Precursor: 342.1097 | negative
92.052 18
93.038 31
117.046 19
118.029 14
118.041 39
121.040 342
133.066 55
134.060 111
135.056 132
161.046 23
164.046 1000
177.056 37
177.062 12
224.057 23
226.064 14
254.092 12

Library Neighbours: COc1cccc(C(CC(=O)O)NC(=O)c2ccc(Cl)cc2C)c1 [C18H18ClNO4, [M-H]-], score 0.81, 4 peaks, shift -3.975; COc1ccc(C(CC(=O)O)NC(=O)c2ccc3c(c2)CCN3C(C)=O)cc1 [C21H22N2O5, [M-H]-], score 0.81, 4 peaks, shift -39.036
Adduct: [M-H]-
Formula: C17H17N3O5
Groups: carboxylic acid, amide, methoxy, benzene ring, pyridine
Smiles: COc1ccc(C(CC(=O)O)NC(=O)c2ccc(C(N)=O)cn2)cc1
Name: 3-[(5-carbamoylpyridin-2-yl)formamido]-3-(4-methoxyphenyl)propanoic acid
Instrument: Bruker timsTOF Pro 2
Collision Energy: 40 eV
Ccs: 193.2
